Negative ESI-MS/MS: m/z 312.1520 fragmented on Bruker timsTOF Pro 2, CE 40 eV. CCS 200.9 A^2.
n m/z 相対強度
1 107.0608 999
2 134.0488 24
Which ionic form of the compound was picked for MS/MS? [M-H]-. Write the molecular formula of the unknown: C18H20FN3O. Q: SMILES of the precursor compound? O=C(NCC1(Cc2ccc(F)cc2)CC1)c1c[nH]nc1C1CC1.
